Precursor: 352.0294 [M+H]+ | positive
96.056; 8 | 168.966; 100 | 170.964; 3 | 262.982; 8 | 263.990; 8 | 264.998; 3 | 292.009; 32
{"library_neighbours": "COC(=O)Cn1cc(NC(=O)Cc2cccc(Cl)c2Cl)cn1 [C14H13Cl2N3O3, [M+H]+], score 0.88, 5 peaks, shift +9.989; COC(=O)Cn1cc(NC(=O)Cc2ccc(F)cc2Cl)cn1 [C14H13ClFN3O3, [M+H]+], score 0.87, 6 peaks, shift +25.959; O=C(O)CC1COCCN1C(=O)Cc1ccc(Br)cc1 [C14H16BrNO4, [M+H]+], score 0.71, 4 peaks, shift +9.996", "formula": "C14H14BrN3O3", "fragments": "292.009 C12H11BrN3O+; 168.966 C7H6Br+; 96.056 C4H6N3+", "smiles": "COC(=O)Cn1cc(NC(=O)Cc2ccc(Br)cc2)cn1", "instrument": "Bruker timsTOF Pro 2", "collision_energy": "40 eV", "ccs": "179.8"}
